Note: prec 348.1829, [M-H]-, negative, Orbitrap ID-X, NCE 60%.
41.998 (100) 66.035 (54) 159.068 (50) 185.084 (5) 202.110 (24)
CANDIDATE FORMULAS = C12H24F5N5O (+0.2 ppm), C20H23N5O (-0.2 ppm), C17H24FN5O2 (-3.5 ppm), C19H27NO5 (+3.6 ppm); 15 CHNOPSFCl formulas within 5 ppm
FORMULA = C20H23N5O
DIAGNOSTIC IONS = 41.998 = cyanate
RDBE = 12
SMILES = CCC(C(=O)NCCNc1ccc(-n2cccc2)nn1)c1ccccc1
